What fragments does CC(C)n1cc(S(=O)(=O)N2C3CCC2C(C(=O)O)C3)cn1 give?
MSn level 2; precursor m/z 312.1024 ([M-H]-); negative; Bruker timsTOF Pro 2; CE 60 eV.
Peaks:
-----
214.068;9
173.039;16 "C6H9N2O2S-"
140.071;18 "C7H10NO2-"
129.984;13 "C3H2N2O2S-"
117.983;8
109.076;100 "C6H9N2-"
102.973;25
94.066;13 "C6H8N-"
93.046;8 "C5H5N2-"
77.978;5
77.965;35 "NO2S-"
67.029;7 "C3H3N2-"
-----
Collision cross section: 167.6
